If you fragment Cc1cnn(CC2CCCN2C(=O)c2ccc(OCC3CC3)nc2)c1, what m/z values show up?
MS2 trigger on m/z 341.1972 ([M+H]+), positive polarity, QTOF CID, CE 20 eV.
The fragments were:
122.024;0.03 C6H4NO2+
166.135;0.03 C9H16N3+
176.071;0.13 C10H10NO2+
205.098;0.37 C11H13N2O2+
259.145;1.00 C15H19N2O2+
287.151;0.40 C15H19N4O2+
341.198;0.28 C19H25N4O2+
Collision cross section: 192.2
